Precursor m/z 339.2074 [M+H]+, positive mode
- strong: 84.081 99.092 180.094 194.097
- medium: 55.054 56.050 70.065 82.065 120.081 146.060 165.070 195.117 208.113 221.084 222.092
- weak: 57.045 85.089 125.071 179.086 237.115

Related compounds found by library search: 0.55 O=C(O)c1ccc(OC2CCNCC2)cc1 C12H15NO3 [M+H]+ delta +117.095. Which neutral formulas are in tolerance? C15H32Cl2N4 (-0.8 ppm), C13H28ClFN6O (+1.2 ppm), C21H26N2O2 (+2.1 ppm), C15H28F2N2O4 (-4.7 ppm); 15 CHNOPSFCl formulas within 5 ppm. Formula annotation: C21H26N2O2. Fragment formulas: 222.092 C15H12NO+, 208.113 C15H14N+, 194.097 C14H12N+, 180.094 C14H12+, 99.092 C5H11N2+, 84.081 C5H10N+, 82.065 C5H8N+, 55.054 C4H7+. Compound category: Benzenoids > Benzene and substituted derivatives > Diphenylmethanes. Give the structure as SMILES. Cc1cccc(C(O)(C(=O)NN2CCCCC2)c2cccc(C)c2)c1. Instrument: Orbitrap ID-X. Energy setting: NCE 60%.
